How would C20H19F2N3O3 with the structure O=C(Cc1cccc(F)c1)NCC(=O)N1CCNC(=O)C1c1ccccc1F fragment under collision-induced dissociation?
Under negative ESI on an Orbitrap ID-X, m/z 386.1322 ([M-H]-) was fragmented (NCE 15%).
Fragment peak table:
41.998[100] [CNO-] 109.046[9] [C7H6F-] 135.025[7] [C8H4FO-] 148.057[4] [C9H7FN-] 192.046[47] [C10H7FNO2-] 193.077[2]
207.093[7] [C11H12FN2O-] 233.073[23] [C12H10FN2O2-] 250.099[2] [C12H13FN3O2-] 343.126[14] [C19H17F2N2O2-]
